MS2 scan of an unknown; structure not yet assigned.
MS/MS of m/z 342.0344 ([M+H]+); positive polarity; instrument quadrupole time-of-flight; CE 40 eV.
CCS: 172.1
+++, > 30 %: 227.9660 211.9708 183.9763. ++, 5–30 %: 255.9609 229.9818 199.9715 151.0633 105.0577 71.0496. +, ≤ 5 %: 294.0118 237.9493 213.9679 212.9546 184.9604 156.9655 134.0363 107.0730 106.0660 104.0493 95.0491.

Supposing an [M+H]+ ion, M works out to 342.0344 - 1.0073 = 341.0271 Da.
The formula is C14H16BrNO4 (+2.5 ppm, RDBE 7).
Explaining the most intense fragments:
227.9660 C8H7BrNO2+, loss of C6H10O2
211.9708 C8H7BrNO+, loss of C6H10O3
183.9763 C7H7BrN+, loss of C7H10O4
151.0633 C8H9NO2+, loss of C6H8BrO2
71.0496 C4H7O+, loss of C10H10BrNO3
Candidate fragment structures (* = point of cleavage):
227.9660 *Nc1cc(C(=O)O)c(Br)cc1C
183.9763 *Nc1cc(*)c(Br)cc1C
151.0633 *Nc1cc(C(=O)O)c(*)cc1C
71.0496 *C1CCCO1
Taken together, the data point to 2-bromo-4-methyl-5-[2-(oxolan-2-yl)acetamido]benzoic acid (C14H16BrNO4; Cc1cc(Br)c(C(=O)O)cc1NC(=O)CC1CCCO1).
